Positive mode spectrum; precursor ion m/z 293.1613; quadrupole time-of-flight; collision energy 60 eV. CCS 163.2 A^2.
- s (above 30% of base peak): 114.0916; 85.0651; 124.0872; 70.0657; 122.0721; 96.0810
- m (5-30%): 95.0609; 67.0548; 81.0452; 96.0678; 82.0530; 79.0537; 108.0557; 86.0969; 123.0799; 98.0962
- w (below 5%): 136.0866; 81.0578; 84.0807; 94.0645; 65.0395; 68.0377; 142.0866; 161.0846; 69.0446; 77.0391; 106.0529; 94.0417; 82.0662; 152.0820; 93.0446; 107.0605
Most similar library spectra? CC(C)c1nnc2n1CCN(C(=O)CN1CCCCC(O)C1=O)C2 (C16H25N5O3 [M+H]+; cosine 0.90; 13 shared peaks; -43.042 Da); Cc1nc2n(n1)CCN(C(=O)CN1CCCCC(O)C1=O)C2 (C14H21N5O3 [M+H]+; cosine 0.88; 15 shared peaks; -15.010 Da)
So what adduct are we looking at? [M+H]+
Based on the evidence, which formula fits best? C14H20N4O3
Which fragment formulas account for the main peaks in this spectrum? 124.0872 C6H10N3+, 114.0916 C6H12NO+, 85.0651 C5H9O+
Canonical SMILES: O=C(CN1CCCCC(O)C1=O)N1CCn2ccnc2C1
Name: 3-hydroxy-1-(2-{5H,6H,7H,8H-imidazo[1,2-a]pyrazin-7-yl}-2-oxoethyl)azepan-2-one
